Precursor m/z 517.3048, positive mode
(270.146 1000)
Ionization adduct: [2M+Na]+. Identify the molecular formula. C15H21NO2. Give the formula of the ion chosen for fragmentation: C30H42N2NaO4+. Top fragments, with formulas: 270.146 C15H21NNaO2+. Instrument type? Bruker timsTOF Pro 2. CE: 20 eV. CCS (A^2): 226.3.
